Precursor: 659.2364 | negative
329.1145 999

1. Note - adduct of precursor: [2M-H]-
2. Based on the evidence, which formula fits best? C17H18N2O5
3. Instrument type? Bruker timsTOF Pro 2
4. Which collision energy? 20 eV
5. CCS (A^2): 244.8
